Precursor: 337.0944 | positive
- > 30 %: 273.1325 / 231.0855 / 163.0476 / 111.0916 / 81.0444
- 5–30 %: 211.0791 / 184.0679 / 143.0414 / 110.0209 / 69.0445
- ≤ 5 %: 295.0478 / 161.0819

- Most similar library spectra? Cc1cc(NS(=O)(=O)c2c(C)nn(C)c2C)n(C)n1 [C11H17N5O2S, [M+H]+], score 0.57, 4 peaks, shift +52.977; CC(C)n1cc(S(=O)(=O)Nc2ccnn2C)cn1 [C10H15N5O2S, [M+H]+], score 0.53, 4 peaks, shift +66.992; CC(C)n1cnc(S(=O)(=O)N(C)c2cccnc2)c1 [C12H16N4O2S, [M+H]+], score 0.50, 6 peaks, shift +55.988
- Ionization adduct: [M+H]+
- what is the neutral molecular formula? C12H15F3N4O2S
- Formula, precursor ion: C12H16F3N4O2S+
- Inferred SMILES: CC(C)n1ccnc1S(=O)(=O)Cc1cc(C(F)(F)F)nn1C
- MS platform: Orbitrap ID-X
- Which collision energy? merged NCE 20/30/60
